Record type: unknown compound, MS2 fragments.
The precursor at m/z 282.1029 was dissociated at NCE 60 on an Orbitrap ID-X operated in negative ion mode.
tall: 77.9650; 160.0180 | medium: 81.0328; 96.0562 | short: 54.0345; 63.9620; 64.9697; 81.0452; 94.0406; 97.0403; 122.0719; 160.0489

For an [M-H]- ion, the uncharged species has mass 282.1029 + 1.0073 = 283.1102 Da.
Of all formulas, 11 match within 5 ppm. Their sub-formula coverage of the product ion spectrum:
C11H17N5O2S -0.4 ppm, 100%
C9H19FN3O4P +1.6 ppm, 47%
C8H15F2N5O4 +3.4 ppm, 47%
C10H21NO6S +4.3 ppm, 54%
C8H18FN5O3S -4.5 ppm, 100%
Coverage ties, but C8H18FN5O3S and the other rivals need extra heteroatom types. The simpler C11H17N5O2S is right (-0.4 ppm; RDBE 6).
Explaining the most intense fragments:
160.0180 C4H6N3O2S-, loss of C7H10N2
77.9650 NO2S-, loss of C11H16N4
Assign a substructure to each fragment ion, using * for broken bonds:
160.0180 *NS(=O)(=O)c1ccnn1C
77.9650 *NS(*)(=O)=O
So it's Cc1nn(C)c(C)c1CNS(=O)(=O)c1ccnn1C, which fits C11H17N5O2S.
